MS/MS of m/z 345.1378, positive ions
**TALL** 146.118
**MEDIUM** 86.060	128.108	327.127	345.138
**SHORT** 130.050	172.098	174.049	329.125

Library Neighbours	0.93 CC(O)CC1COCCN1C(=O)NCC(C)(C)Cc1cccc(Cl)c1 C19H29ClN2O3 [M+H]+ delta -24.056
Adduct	[M+H]+
Candidate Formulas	C16H22ClFN2O3 (+0.7 ppm), C14H24ClF3N2S (+1.3 ppm), C14H26F2O3S2 (+4.0 ppm), C13H22F2O8 (+6.5 ppm), C19H18F2N2O2 (-9.0 ppm); 70 CHNOPSFCl formulas within 10 ppm
Formula	C16H22ClFN2O3
Fragments	327.127 C16H21ClFN2O2+, 146.118 C7H16NO2+, 86.060 C4H8NO+
Neutral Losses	H2O (water) to 327.127
Groups	alcohol, urea, benzene ring, morpholine, aryl fluoride, aryl chloride
Smiles	CC(O)CC1COCCN1C(=O)NCCc1c(F)cccc1Cl
Instrument	Bruker timsTOF Pro 2
Collision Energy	20 eV
Ccs	173.4
